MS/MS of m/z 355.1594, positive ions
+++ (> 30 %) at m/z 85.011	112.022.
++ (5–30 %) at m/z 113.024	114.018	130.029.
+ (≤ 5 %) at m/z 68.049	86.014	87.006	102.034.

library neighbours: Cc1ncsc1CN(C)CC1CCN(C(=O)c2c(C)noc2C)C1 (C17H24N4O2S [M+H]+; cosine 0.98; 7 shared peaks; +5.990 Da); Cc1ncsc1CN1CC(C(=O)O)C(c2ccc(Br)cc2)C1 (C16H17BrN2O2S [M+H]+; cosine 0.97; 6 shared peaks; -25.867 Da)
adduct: [M+H]+
formula: C19H22N4OS
fragments: 130.029 C8H4NO+, 112.022 C5H6NS+
smiles: Cc1ncsc1CN(C)CC1CCN(C(=O)c2ccc(C#N)cc2)C1
instrument: Bruker timsTOF Pro 2
collision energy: 60 eV
ccs: 186.1
